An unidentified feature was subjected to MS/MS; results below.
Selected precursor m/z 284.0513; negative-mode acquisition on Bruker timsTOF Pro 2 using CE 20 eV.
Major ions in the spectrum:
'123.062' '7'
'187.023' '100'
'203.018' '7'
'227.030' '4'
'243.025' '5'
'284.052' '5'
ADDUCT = [M-H]-
PRECURSOR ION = C11H11FN3O3S-
FORMULA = C11H12FN3O3S
GROUPS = aniline nitrogen; sulfonamide; benzene ring; aryl fluoride
SMILES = Cc1cc(S(=O)(=O)Nc2nonc2C)cc(C)c1F
NAME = 4-fluoro-3,5-dimethyl-N-(4-methyl-1,2,5-oxadiazol-3-yl)benzene-1-sulfonamide
